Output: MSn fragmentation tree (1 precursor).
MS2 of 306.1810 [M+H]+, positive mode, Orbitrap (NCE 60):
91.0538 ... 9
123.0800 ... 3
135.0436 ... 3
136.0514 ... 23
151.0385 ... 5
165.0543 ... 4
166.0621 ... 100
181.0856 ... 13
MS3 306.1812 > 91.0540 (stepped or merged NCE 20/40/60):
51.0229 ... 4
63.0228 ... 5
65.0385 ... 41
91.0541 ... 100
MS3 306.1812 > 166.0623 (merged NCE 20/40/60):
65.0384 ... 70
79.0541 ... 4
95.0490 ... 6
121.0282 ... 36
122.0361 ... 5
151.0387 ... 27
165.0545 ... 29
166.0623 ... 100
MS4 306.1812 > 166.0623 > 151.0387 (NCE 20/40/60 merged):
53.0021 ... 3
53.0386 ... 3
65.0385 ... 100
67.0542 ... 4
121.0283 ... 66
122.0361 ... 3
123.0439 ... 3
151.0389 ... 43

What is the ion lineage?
C16H24N3O3+ -(C9H17N3O3)-> C7H7+
C16H24N3O3+ -(C7H14N3)-> C9H10O3+ -(CH3)-> C8H7O3+
Which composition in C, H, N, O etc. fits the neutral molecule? C16H23N3O3. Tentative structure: COc1ccc(CNCCCn2ccnc2)c(OC)c1OC.
